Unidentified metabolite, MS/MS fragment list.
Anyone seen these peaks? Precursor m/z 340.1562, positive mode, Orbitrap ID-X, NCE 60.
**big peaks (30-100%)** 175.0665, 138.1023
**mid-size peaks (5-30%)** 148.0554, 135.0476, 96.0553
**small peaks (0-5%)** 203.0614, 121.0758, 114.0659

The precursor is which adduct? [M+H]+
Assign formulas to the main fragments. 175.0665 C10H8FN2+; 138.1023 C7H12N3+; 96.0553 C4H6N3+
The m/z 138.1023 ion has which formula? C7H12N3+
Which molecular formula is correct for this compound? C18H18FN5O
What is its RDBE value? 12
Top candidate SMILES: O=C(Cc1ccn(-c2ccc(F)cc2)n1)Nc1cc2n(n1)CCCC2
